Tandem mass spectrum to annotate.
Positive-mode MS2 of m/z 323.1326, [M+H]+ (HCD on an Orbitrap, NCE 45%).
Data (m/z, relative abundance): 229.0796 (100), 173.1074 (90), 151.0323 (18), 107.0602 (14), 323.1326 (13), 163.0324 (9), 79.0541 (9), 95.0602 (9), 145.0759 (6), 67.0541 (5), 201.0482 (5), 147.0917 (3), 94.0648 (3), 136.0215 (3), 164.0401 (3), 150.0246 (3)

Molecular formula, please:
C18H18N4S
Structure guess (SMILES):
c1ccc(N2CC3CCN(c4nc5ccccc5s4)C3C2)nc1
